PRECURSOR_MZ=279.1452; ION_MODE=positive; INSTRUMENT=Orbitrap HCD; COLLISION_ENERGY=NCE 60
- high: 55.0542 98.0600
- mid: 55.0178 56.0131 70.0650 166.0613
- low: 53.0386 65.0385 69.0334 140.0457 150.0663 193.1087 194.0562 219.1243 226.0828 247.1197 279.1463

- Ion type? [M+H]+
- Which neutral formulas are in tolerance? C13H18N4O3 (+0.1 ppm), C11H20F2N4S (+0.9 ppm), C10H19FN4O4 (-4.0 ppm), C8H18F4N4O2 (+4.8 ppm), C12H22O7 (+4.9 ppm); 7 CHNOPSFCl formulas within 5 ppm
- Based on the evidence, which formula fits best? C13H18N4O3
- Write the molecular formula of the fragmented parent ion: C13H19N4O3+
- Structure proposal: c1(C(=O)N2CCCC2)nnc2n1CC(C(=O)OC)CC2
